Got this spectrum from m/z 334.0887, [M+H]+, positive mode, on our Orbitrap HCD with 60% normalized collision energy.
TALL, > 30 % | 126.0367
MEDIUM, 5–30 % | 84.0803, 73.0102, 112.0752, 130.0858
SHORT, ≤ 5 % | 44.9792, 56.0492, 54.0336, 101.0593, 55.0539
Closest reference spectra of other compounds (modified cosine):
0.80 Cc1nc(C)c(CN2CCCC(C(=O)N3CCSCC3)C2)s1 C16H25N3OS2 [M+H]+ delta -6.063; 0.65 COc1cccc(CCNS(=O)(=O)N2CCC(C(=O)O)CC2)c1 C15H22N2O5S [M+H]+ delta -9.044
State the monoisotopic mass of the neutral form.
333.0817
Deduce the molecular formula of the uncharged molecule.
C12H19N3O4S2
Formula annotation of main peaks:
130.0858 C6H12NO2+, 126.0367 C6H8NS+, 112.0752 C6H10NO+, 84.0803 C5H10N+
Connectivity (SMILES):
Cc1csc(C(C)NS(=O)(=O)N2CCCC(C(=O)O)C2)n1
